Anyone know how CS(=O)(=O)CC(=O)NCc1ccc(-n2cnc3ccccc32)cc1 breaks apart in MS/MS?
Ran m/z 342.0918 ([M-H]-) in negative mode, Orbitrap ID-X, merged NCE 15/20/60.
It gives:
**HIGH (over 30%)** 93.0010
**MID (5 to 30%)** 63.9620	77.9777	79.9569	248.0823	342.0911
**LOW (up to 5%)** 78.9854	220.0873
